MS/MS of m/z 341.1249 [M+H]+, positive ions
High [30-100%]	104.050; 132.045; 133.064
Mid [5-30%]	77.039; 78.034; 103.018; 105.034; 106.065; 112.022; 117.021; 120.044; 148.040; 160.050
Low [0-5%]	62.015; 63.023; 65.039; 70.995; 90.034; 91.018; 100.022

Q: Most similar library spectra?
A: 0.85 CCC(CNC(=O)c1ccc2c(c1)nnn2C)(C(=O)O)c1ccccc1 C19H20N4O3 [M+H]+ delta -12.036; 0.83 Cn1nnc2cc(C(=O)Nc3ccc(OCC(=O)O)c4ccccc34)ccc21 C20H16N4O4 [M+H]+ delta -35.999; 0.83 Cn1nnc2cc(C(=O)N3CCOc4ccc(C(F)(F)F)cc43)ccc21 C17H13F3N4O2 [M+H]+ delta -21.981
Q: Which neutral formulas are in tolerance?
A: C11H21ClF4N2O3 (-0.2 ppm), C17H16N4O4 (+1.4 ppm), C11H18F2N4O6 (-5.3 ppm), C10H18F6N4S (+5.8 ppm), C14H26ClFN2S2 (-9.9 ppm); 74 CHNOPSFCl formulas within 10 ppm
Q: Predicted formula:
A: C17H16N4O4
Q: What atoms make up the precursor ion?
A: C17H17N4O4+
Q: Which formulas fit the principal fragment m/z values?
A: 148.040 C8H6NO2+, 132.045 C8H6NO+, 104.050 C7H6N+, 103.018 C7H3O+, 77.039 C6H5+
Q: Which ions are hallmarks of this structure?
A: 105.034 = benzoyl; 77.039 = phenyl
Q: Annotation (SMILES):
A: c1cc(C(=O)Nc2ccc(OCC(=O)OC)cc2)cc2nnn(C)c12
Q: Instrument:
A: Bruker timsTOF Pro 2
Q: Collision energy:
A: 60 eV
Q: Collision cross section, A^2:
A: 173.7
